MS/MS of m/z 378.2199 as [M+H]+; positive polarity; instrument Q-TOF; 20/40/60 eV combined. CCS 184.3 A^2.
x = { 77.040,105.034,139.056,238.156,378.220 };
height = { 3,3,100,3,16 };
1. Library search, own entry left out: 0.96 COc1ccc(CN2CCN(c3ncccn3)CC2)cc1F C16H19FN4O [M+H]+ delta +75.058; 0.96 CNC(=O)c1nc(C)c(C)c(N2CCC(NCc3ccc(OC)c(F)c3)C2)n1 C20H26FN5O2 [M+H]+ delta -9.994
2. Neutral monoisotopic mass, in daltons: 377.2115
3. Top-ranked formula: C20H28FN3O3
4. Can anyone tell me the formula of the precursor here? C20H29FN3O3+
5. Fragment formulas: 139.056 C8H8FO+
6. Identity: 1-(4-{4-[(3-fluoro-4-methoxyphenyl)methyl]piperazine-1-carbonyl}piperidin-1-yl)ethan-1-one
7. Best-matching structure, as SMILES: COc1ccc(CN2CCN(C(=O)C3CCN(C(C)=O)CC3)CC2)cc1F
